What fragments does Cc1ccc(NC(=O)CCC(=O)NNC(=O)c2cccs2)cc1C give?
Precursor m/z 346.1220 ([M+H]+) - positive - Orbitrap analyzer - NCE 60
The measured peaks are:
Product m/z,abundance,ion
55.018,19,C3H3O+
79.054,4,
103.054,2,C8H7+
105.070,25,C8H9+
110.990,100,C5H3OS+
120.081,30,C8H10N+
122.096,29,C8H12N+
123.080,6,
133.076,4,
134.096,7,C9H12N+
144.081,13,C10H10N+
148.076,26,C9H10NO+
148.112,5,C10H14N+
158.096,7,C11H12N+
176.107,23,C11H14NO+
204.102,31,C12H14NO2+
